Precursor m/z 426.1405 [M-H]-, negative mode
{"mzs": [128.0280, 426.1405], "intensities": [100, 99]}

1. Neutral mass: 427.1478
2. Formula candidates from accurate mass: C21H22FN5O2S (-0.1 ppm), C21H28ClFNO3P (-0.4 ppm), C10H24F3N7O6S (+4.0 ppm); 86 CHNOPSFCl formulas within 5 ppm
3. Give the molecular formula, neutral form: C21H22FN5O2S
4. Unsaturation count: 13
5. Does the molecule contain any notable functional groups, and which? tertiary amine; aniline nitrogen; benzene ring; piperazine; furan; thiazole; aryl fluoride
6. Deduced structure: CCc1nc2sc(C(c3ccco3)N3CCN(c4ccccc4F)CC3)c(O)n2n1
7. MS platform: Orbitrap ID-X
8. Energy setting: NCE 20%
